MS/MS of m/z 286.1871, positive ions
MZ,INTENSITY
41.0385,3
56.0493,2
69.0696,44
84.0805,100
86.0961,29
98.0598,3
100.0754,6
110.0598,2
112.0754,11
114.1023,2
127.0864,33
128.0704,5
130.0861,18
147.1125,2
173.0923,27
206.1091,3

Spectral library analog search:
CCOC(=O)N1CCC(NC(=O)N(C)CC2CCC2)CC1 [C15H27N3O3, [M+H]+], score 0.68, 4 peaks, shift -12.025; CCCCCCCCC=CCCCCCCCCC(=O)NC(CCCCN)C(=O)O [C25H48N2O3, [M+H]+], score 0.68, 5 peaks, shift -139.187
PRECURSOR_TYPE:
[M+H]+
Mass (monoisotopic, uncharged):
285.1801
Which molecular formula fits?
C12H23N5O3
Which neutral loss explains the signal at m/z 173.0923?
C5H11N3
2D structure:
C(N)(CCCCNC(=O)NCCCC1(C)N=N1)C(=O)O
Which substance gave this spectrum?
DiZPK
Which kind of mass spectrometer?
Orbitrap ID-X
Which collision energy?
merged NCE 20/30/60
